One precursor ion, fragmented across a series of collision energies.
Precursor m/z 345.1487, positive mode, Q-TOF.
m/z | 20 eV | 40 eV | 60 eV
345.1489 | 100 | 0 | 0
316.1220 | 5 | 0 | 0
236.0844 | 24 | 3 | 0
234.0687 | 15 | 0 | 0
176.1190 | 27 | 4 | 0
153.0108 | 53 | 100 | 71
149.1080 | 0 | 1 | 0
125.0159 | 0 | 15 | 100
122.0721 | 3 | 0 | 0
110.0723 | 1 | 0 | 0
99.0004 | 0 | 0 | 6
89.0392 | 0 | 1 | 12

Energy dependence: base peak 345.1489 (C18H22ClN4O+) at low CE -> 125.0159 (C7H6Cl+) at high CE.
Question: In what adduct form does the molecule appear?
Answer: [M+H]+
Question: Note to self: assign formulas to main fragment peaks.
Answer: 236.0844 C13H15ClNO+, 234.0687 C13H13ClNO+, 176.1190 C10H14N3+, 153.0108 C8H6ClO+, 125.0159 C7H6Cl+, 89.0392 C7H5+
Question: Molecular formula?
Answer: C18H21ClN4O
Question: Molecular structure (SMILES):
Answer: Cc1cc(C(=O)N2CCC(n3ncc4c3CNC4)CC2)ccc1Cl
